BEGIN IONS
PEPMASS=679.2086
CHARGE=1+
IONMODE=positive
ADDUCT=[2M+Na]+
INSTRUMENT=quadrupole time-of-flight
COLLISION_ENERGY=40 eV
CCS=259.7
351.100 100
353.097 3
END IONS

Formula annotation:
C14H20N2O5S
